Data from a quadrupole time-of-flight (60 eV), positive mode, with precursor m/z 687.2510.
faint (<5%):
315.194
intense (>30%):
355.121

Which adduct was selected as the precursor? [2M+Na]+
Neutral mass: 332.1307
Assigned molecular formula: C16H20N4O2S
Formula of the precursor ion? C32H40N8NaO4S2+
